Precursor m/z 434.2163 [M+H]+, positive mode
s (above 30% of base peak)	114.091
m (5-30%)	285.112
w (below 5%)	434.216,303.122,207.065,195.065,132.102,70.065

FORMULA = C23H31NO7
FRAGMENTS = 285.112 C17H17O4+, 207.065 C11H11O4+, 195.065 C10H11O4+, 132.102 C6H14NO2+, 114.091 C6H12NO+
RDBE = 9
CLASS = Isobenzofuranones
SMILES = COc1c(C)c2c(c(O)c1CC=C(C)CCC(=O)OCCN1CCOCC1)C(=O)OC2
NAME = mycophenolate mofetil
INSTRUMENT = Orbitrap ID-X
COLLISION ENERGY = NCE 30%
